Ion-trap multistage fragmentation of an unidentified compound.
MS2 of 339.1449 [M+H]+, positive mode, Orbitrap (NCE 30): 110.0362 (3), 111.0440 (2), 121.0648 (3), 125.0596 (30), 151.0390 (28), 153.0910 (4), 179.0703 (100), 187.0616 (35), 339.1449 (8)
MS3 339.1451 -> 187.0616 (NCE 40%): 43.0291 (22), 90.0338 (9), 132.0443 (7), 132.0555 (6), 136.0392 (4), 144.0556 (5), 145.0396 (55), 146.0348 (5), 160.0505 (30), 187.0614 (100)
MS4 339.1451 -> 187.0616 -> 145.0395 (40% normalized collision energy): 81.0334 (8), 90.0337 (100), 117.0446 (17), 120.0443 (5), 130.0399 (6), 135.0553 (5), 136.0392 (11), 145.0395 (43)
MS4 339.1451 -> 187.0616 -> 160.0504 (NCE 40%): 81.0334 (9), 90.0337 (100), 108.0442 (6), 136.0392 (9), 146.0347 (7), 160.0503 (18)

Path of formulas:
C18H19N4O3+ -(C9H12O2)-> C9H7N4O+ -(CH2N2)-> C8H5N2O+
C18H19N4O3+ -(C9H12O2)-> C9H7N4O+ -(CHN)-> C8H6N3O+
FORMULA: C18H18N4O3
SMILES: CCOc1ccc(C(=O)Nc2cccc(-c3ncn[nH]3)c2)cc1OC
